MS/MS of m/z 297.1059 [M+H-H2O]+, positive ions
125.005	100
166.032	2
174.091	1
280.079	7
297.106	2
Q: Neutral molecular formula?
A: C17H18N2O2S
Q: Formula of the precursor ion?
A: C17H17N2OS+
Q: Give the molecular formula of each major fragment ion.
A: 280.079 C17H14NOS+; 125.005 C6H5OS+
Q: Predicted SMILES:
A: C(NC(=O)c1cc(C)cs1)C(O)c1cn(C)c2ccccc12
Q: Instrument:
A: Orbitrap ID-X
Q: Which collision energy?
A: 30% (normalized)
